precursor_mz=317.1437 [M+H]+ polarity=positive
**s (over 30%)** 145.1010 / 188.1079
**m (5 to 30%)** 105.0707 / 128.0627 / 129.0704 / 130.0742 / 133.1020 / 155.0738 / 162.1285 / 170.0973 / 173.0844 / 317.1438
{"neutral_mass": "316.1358", "formula": "C16H20N4OS", "fragments": "188.1079 C12H14NO+, 170.0973 C12H12N+, 145.1010 C11H13+", "groups": "urea, benzene ring", "name": "5,7-dimethyl-N-[1-(1,2,3-thiadiazol-4-yl)ethyl]-1,2,3,4-tetrahydroisoquinoline-2-carboxamide", "smiles": "Cc1cc(C)c2c(c1)CN(C(=O)NC(C)c1csnn1)CC2", "instrument": "Bruker timsTOF Pro 2", "collision_energy": "stepped 20/40/60 eV", "ccs": "178.0"}
